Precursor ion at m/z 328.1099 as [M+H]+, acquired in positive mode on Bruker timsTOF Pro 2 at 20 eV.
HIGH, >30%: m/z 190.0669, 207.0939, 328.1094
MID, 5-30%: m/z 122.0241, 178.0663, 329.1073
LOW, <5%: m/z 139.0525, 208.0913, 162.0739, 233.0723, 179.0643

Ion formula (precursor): C17H15FN3O3+. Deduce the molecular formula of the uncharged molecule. C17H14FN3O3. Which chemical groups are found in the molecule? amide, phenol, benzene ring, pyridine, aryl fluoride. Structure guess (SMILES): c1(-c2nc(CCNC(=O)c3ccc(O)nc3)co2)ccc(F)cc1.
